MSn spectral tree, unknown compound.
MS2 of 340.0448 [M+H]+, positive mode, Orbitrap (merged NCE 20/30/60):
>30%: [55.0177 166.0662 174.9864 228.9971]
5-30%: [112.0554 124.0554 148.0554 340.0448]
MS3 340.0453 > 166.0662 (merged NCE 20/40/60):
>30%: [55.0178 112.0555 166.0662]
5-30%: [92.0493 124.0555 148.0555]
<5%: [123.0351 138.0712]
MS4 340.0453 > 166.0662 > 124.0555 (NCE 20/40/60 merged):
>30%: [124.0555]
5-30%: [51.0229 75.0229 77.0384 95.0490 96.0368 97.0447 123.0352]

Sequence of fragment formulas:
C14H16BrFN3O+ -(C5H7BrN2)-> C9H9FNO+ -(C2H2O)-> C7H7FN+
Formula: C14H15BrFN3O
Smiles: Cc1nn(CCC(=O)Nc2ccc(F)cc2)c(C)c1Br
